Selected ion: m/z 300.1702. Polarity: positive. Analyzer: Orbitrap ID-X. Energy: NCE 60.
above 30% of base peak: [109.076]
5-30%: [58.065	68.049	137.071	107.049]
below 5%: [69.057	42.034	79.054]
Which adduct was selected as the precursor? [M+H]+
Enter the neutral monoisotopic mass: 299.1634
Formula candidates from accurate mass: C14H25ClF3N (+0.5 ppm), C17H21N3O2 (-1.5 ppm), C8H23FN7O2P (-1.9 ppm), C12H21F4N3O (+2.8 ppm), C10H18FN9O (+3.6 ppm); 11 CHNOPSFCl formulas within 5 ppm
Which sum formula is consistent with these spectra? C17H21N3O2
Fragment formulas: 137.071 C7H9N2O+; 109.076 C6H9N2+; 107.049 C7H7O+; 69.057 C4H7N+; 68.049 C4H6N+; 58.065 C3H8N+
Structural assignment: Cc1n[nH]c(C)c1CC(=O)N1Cc2ccccc2OC(C)C1
